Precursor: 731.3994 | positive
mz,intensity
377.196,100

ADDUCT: [2M+Na]+
FORMULA: C20H26N4O2
INSTRUMENT: Bruker timsTOF Pro 2
COLLISION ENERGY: 60 eV
CCS: 272.6
